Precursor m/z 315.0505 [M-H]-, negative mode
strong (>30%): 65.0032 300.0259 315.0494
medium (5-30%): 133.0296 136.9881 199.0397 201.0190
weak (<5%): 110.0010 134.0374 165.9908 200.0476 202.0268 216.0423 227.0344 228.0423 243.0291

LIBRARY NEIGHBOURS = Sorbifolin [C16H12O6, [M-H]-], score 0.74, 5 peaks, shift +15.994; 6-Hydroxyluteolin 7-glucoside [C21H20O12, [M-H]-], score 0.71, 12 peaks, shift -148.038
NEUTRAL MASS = 316.0583
CANDIDATE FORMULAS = C16H12O7 (-1.7 ppm), C9H15ClF2N4O2S (+1.7 ppm), C8H14ClFN4O6 (-2.6 ppm), C15H15F3S2 (+3.3 ppm); 42 CHNOPSFCl formulas within 5 ppm
FORMULA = C16H12O7
FRAGMENTS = 300.0259 C15H8O7-, 134.0374 C8H6O2-, 133.0296 C8H5O2-
NEUTRAL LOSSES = CH3 (a methyl radical) to 300.0259
NP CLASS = Shikimates and Phenylpropanoids > Flavonoids > Flavones
SMILES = COc1c(O)cc2oc(-c3ccc(O)c(O)c3)cc(=O)c2c1O
NAME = 6-Methoxyluteolin
INSTRUMENT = Orbitrap ID-X, MSn scans merged into one pseudo-MS2
COLLISION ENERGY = NCE 20/30/40/60 merged
